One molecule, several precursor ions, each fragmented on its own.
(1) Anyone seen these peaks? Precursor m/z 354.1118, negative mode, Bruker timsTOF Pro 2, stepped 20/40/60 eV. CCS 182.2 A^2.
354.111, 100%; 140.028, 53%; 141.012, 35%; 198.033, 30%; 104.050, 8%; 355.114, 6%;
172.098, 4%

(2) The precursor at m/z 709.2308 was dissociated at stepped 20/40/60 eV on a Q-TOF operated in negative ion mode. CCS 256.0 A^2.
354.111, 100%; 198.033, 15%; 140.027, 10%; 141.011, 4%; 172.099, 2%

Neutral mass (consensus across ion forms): 355.1191 from 354.1118 as [M-H]-, 355.1190 from 709.2308 as [2M-H]-
formula: C17H22ClNO5
fragments: from the [2M-H]- precursor, 354.111 C17H21ClNO5-, 198.033 C9H9ClNO2-, 141.011 C7H6ClO-, 140.027 C7H7ClN-
smiles: Cc1ccc(Cl)c(OCC(=O)NCC(C(=O)O)C2CCOCC2)c1
